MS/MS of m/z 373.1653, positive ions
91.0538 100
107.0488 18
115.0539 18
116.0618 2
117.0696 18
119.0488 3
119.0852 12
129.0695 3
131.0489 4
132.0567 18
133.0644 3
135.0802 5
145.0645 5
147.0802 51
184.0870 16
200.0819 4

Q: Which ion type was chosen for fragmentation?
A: [M+H]+
Q: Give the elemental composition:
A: C22H20N4O2
Q: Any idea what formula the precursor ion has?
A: C22H21N4O2+
Q: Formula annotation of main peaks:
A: 147.0802 C10H11O+; 107.0488 C7H7O+; 91.0538 C7H7+
Q: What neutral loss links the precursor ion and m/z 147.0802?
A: C12H10N4O
Q: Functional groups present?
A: methoxy, benzene ring, pyrazole
Q: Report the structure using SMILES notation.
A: COc1ccc(C2(c3nc(-c4cccc(-c5ccnn5C)c4)no3)CC2)cc1
Q: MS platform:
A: Orbitrap ID-X
Q: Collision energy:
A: 60% (normalized)
